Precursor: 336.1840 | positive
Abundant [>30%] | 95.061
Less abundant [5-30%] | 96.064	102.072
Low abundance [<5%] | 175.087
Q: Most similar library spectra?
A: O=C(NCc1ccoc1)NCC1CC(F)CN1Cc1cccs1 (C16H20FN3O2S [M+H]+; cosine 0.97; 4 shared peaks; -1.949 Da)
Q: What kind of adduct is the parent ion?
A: [M+H]+
Q: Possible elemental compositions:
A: C16H22FN5O2 (+2.9 ppm), C10H24F3N5O4 (-3.9 ppm), C15H30ClN3OS (-9.2 ppm); 27 CHNOPSFCl formulas within 10 ppm
Q: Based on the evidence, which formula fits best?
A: C16H22FN5O2
Q: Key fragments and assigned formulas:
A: 175.087 C10H11N2O+, 102.072 C5H9FN+, 95.061 C5H7N2+
Q: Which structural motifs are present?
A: tertiary amine, urea, pyrrolidine, furan, pyrazole
Q: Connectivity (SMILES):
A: Cn1nccc1CN1CC(F)CC1CNC(=O)NCc1ccoc1
Q: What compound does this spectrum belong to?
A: 3-{[(2S,4S)-4-fluoro-1-[(1-methyl-1H-pyrazol-5-yl)methyl]pyrrolidin-2-yl]methyl}-1-[(furan-3-yl)methyl]urea
Q: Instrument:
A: Bruker timsTOF Pro 2
Q: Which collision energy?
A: 40 eV
Q: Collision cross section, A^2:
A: 176.3
